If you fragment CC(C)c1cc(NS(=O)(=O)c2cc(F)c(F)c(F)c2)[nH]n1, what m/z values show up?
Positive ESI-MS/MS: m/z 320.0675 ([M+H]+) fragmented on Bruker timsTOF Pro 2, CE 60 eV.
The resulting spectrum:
<peaks>
> mz 110.072 | abundance 100
> mz 80.050 | abundance 11
> mz 93.045 | abundance 8
> mz 83.061 | abundance 7
> mz 124.087 | abundance 4
> mz 67.042 | abundance 3
> mz 185.033 | abundance 3
> mz 94.065 | abundance 3
> mz 125.095 | abundance 3
> mz 83.048 | abundance 3
> mz 82.065 | abundance 2
</peaks>
